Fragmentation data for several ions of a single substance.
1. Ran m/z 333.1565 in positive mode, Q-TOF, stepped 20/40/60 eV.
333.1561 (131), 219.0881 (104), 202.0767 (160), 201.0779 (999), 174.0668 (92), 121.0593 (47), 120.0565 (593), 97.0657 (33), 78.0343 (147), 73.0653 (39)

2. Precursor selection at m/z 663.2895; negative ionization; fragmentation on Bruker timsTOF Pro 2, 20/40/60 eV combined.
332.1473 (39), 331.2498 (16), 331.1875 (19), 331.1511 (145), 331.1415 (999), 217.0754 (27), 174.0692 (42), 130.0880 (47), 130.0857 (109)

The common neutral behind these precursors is 332.1492 from 333.1565 as [M+H]+; 332.1484 from 663.2895 as [2M-H]-.
Q: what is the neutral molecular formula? C16H20N4O4. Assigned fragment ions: from the [M+H]+ precursor, 219.0881 C10H11N4O2+; 201.0779 C10H9N4O+; 174.0668 C9H8N3O+; 120.0565 C6H6N3+; 78.0343 C5H4N+. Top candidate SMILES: CCC(C)(CC(=O)O)NC(=O)CCc1nc(-c2ccccn2)no1. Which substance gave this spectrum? 3-methyl-3-{3-[3-(pyridin-2-yl)-1,2,4-oxadiazol-5-yl]propanamido}pentanoic acid.
